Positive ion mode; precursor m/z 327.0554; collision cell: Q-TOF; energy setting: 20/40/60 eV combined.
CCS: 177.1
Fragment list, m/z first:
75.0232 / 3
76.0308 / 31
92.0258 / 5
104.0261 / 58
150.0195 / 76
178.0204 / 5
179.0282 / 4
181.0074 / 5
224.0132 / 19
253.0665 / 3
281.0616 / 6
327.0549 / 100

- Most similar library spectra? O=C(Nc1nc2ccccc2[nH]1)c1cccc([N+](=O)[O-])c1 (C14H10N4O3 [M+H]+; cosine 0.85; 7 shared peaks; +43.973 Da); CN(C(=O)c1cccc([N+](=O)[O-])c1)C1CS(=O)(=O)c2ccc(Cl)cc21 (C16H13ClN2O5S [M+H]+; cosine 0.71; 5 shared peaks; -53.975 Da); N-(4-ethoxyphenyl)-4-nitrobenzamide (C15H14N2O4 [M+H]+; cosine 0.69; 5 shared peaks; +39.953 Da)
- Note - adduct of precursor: [M+H]+
- What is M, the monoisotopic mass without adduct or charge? 326.0474
- Candidate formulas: C10H13F2N2O6P (+0.6 ppm), C15H10N4O3S (+2.3 ppm), C12H14ClF3N2OS (+4.2 ppm), C9H10ClF3N6O2 (-7.6 ppm); 104 CHNOPSFCl formulas within 10 ppm
- Anyone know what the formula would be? C15H10N4O3S
- What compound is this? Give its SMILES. O=C(Nc1nc(-c2ccccc2)ns1)c1cccc([N+](=O)[O-])c1
